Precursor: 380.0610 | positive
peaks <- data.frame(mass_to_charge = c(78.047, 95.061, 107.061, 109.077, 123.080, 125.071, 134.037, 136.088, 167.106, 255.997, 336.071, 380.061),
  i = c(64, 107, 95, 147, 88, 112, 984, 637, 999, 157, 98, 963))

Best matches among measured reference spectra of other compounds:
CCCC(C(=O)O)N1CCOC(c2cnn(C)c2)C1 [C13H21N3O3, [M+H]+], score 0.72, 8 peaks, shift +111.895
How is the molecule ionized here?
[M+H]+
exact_mass_neutral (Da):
379.0532
Which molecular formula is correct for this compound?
C16H18BrN3O3
Proposed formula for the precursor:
C16H19BrN3O3+
What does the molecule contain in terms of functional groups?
carboxylic acid, tertiary amine, benzene ring, morpholine, pyrazole, aryl bromide
Substance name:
2-(2-bromophenyl)-2-[2-(1-methyl-1H-pyrazol-4-yl)morpholin-4-yl]acetic acid
Deduced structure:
C1C(c2cnn(C)c2)OCCN1C(C(=O)O)c1ccccc1Br
Which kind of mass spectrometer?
Bruker timsTOF Pro 2
CE:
stepped 20/40/60 eV
CCS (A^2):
179.6
